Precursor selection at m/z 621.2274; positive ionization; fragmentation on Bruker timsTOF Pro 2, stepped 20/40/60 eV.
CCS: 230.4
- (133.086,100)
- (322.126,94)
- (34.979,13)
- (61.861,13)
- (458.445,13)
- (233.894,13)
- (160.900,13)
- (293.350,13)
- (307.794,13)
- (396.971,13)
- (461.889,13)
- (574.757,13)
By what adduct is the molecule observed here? [2M+Na]+
Which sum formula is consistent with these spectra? C15H17N5S
Which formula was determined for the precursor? C30H34N10NaS2+
Degrees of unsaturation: 10
Substance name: 3-{[(1-ethyl-1H-imidazol-2-yl)methyl]sulfanyl}-5-(4-methylphenyl)-4H-1,2,4-triazole
Structure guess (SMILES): CCn1ccnc1CSc1nnc(-c2ccc(C)cc2)[nH]1
